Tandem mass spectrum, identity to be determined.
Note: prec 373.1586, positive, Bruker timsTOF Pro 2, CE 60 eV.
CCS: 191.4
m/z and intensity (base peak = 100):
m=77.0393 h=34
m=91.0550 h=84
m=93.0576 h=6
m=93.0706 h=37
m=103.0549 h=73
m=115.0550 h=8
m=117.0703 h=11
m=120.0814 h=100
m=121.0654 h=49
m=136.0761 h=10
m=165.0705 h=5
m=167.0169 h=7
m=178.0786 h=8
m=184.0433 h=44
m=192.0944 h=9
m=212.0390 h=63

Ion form [M+H]+; neutral M computed as 373.1586 - 1.0073 = 372.1513.
Accurate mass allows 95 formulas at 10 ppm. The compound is C20H24N2O3S (+1.5 ppm, 10 rings plus double bonds).
Peak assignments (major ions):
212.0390 C9H10NO3S+, loss of C11H15N
184.0433 C8H10NO2S+, loss of C12H15NO
120.0814 C8H10N+, loss of C12H15NO3S
103.0549 C8H7+, loss of C12H18N2O3S
93.0706 C7H9+, loss of C13H16N2O3S
91.0550 C7H7+, loss of C13H18N2O3S; benzyl/tropylium
77.0393 C6H5+, loss of C14H20N2O3S; phenyl
Structure: c1cccc(C2CCCCN2C(=O)c2cc(S(N)(=O)=O)cc(C)c2C)c1 (C20H24N2O3S).
